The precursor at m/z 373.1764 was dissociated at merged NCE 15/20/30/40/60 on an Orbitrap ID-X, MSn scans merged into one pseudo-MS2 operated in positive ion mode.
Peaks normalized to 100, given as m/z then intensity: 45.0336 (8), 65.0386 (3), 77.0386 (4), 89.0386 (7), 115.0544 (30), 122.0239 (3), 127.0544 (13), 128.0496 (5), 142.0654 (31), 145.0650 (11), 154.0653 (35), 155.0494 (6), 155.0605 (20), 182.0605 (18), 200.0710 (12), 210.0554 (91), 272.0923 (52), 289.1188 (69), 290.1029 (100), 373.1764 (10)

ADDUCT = [M+H]+
CANDIDATE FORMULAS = C11H26FN6O5P (+1.3 ppm), C20H24N2O5 (+1.6 ppm), C18H29O6P (-2.8 ppm), C12H28N4O7S (+3.4 ppm), C11H29N6O4PS (-4.7 ppm); 37 CHNOPSFCl formulas within 5 ppm
FORMULA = C20H24N2O5
FRAGMENTS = 289.1188 C15H17N2O4+, 272.0923 C15H14NO4+, 210.0554 C13H8NO2+
GROUPS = carboxylic acid, amide, alcohol, benzene ring, pyridine
SMILES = CC(C)CC(=O)NCCn1cc(C(=O)O)c(=O)cc1C(O)c1ccccc1
